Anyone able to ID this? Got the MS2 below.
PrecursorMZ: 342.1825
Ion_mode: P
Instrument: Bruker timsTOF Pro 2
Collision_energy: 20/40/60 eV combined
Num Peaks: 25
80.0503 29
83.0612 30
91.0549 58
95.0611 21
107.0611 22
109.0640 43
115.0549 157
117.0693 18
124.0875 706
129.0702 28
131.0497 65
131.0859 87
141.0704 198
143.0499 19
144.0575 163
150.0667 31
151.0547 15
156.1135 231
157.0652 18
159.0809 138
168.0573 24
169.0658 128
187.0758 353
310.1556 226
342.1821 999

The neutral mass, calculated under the [M+H]+ assumption, is 342.1825 - 1.0073 = 341.1752 Da.
Formula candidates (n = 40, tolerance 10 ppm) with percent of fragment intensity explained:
C10H25FN7O3P +3.4 ppm, 92%
C19H23N3O3 +3.8 ppm, 97%
C13H24N7O2P +6.8 ppm, 93%
Most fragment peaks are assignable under C19H23N3O3, so it is kept (+3.8 ppm, RDBE 10).
Fragment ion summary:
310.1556 C18H20N3O2+, loss of methanol (CH4O)
187.0758 C12H11O2+, loss of C7H13N3O
156.1135 C7H14N3O+, loss of C12H10O2
141.0704 C11H9+, loss of C8H15N3O3
124.0875 C6H10N3+, loss of C13H14O3
Annotation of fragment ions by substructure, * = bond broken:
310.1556 *CCc1cc(NC(=O)C2CC23CCOc2ccccc23)n(C)n1
187.0758 *C(=O)C1CC12CCOc1ccccc12
156.1135 *Nc1cc(CCOC)nn1C
124.0875 *CCc1cc(N*)n(C)n1
Conclusion: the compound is COCCc1cc(NC(=O)C2CC23CCOc2ccccc23)n(C)n1, formula C19H23N3O3.
